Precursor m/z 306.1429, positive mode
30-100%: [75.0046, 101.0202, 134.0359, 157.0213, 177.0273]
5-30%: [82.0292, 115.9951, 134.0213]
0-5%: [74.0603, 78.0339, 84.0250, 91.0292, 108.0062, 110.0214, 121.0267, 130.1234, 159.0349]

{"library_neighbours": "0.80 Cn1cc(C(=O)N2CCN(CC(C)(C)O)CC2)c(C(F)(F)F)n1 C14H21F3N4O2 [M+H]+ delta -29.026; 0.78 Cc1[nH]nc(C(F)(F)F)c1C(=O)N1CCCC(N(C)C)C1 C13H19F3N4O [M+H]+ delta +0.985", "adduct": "[M+H]+", "candidate_formulas": "C13H18F3N3O2 (+1.7 ppm), C11H15N9O2 (+2.5 ppm), C9H20N7O3P (-3.0 ppm), C12H24N3O2PS (+9.6 ppm), C11H17F6N3 (+9.7 ppm); 25 CHNOPSFCl formulas within 10 ppm", "formula": "C13H18F3N3O2", "fragments": "177.0273 C6H4F3N2O+; 157.0213 C6H3F2N2O+; 134.0213 C5H3F3N+", "groups": "amide; morpholine; pyrazole; trifluoromethyl", "smiles": "Cc1[nH]nc(C(F)(F)F)c1C(=O)N1CCOC(CCC)C1", "instrument": "Bruker timsTOF Pro 2", "collision_energy": "60 eV"}
